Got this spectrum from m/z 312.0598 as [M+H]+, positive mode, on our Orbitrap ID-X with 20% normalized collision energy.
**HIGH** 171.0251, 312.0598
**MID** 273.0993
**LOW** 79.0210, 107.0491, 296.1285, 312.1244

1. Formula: C15H12ClF2NO2
2. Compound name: N-(5-chloro-2-methylphenyl)-4-(difluoromethoxy)benzamide
3. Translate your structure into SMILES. Cc1ccc(Cl)cc1NC(=O)c1ccc(OC(F)F)cc1
